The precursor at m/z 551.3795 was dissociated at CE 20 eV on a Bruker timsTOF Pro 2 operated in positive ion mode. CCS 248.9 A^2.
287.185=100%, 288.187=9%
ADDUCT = [2M+Na]+
NEUTRAL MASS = 264.1950
FORMULA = C14H24N4O
PRECURSOR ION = C28H48N8NaO2+
